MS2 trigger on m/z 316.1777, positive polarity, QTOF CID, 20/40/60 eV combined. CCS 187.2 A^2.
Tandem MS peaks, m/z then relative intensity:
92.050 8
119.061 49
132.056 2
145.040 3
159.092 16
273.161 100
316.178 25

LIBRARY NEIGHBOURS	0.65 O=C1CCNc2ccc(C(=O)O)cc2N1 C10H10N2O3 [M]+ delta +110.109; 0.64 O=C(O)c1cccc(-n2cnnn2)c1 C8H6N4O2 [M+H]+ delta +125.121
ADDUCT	[M+H]+
NEUTRAL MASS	315.1695
FORMULA	C16H21N5O2
PRECURSOR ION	C16H22N5O2+
FRAGMENTS	92.050 C6H6N+
GROUPS	amide; benzene ring
SMILES	CCC(OC1CCCC1)C(=O)Nc1ccc(-c2nnn[nH]2)cc1
NAME	2-(cyclopentyloxy)-N-[4-(1H-1,2,3,4-tetrazol-5-yl)phenyl]butanamide
